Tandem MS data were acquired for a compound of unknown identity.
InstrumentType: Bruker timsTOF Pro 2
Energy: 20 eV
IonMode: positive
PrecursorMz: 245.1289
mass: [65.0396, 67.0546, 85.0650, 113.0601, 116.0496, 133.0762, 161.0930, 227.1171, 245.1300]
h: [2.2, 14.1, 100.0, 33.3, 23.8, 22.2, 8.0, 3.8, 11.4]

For [M+H]+ the neutral molecule weighs 245.1289 - 1.0073 = 244.1216.
For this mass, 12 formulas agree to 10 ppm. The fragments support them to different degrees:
C14H16N2O2 +1.8 ppm, 96%
C11H17FN2O3 -2.9 ppm, 78%
C12H21O3P -4.9 ppm, 74%
C7H13FN8O +8.1 ppm, 84%
The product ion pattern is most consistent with C14H16N2O2 (mass error +1.8 ppm, RDBE 8).
Fragment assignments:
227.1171 C14H15N2O+, loss of water (H2O)
133.0762 C8H9N2+, loss of C6H8O2
116.0496 C8H6N+, loss of C6H11NO2
113.0601 C6H9O2+, loss of C8H8N2
85.0650 C5H9O+, loss of C9H8N2O
67.0546 C5H7+, loss of C9H10N2O2
Which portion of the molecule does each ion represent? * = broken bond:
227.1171 *CCC(CC*)C(=O)NCc1ccc(C#N)cc1
133.0762 *NCc1ccc(C#N)cc1
116.0496 *Cc1ccc(C#N)cc1
113.0601 *C(=O)C1CCOCC1
Assigned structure N#Cc1ccc(CNC(=O)C2CCOCC2)cc1; molecular formula C14H16N2O2.
